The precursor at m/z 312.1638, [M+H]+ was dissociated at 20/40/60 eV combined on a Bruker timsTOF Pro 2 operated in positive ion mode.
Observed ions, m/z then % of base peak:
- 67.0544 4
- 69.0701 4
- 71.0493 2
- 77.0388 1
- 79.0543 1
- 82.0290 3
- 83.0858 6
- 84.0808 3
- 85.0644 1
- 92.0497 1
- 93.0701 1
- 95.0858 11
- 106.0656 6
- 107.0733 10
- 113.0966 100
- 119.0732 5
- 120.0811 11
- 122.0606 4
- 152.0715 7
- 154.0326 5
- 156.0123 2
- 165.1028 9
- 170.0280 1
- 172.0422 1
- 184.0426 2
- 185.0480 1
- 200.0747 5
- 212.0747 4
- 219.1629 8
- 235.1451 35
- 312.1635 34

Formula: C16H25NO3S
Smiles: O=S(=O)(CC)c1ccc(N(C)CCC2CCOCC2)cc1
